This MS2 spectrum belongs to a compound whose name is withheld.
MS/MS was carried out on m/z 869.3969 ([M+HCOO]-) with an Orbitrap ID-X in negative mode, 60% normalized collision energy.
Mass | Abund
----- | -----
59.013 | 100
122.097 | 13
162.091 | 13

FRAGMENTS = 122.097 C8H12N-; 59.013 C2H3O2-
DIAGNOSTIC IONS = 59.013 = acetate or sugar cross-ring ion
FORMULA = C46H56N4O10
RDBE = 21
GROUPS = ester, alcohol, methoxy, tertiary amine, benzene ring, indole, piperidine
SMILES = CCC1(O)CC2CN(CCc3c([nH]c4ccccc34)C(C(=O)OC)(c3cc4c(cc3OC)N(C=O)C3C(O)(C(=O)OC)C(OC(C)=O)C5(CC)C=CCN6CCC43C65)C2)C1
NAME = vincristine
